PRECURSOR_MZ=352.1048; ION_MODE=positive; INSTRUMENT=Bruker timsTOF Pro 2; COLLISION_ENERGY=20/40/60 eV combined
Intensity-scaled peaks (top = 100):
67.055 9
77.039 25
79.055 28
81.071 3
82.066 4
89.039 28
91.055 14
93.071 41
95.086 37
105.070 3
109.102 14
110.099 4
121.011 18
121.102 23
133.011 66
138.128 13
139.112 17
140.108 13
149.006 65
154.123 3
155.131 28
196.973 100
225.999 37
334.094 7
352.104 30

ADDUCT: [M+H]+
FORMULA: C17H21NO3S2
SMILES: O=S(=O)(NCC1CCOC2(CCC2)C1)c1csc2ccccc12
